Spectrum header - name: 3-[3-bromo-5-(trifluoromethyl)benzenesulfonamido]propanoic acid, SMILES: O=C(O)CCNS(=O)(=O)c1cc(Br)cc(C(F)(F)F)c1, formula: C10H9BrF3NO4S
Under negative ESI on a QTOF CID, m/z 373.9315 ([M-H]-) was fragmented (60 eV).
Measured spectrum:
Dominant (> 30 %): 78.918
Intermediate (5–30 %): 77.965; 118.010; 158.023; 237.948; 301.909
Minor (≤ 5 %): 98.002; 138.016
CCS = 164.7
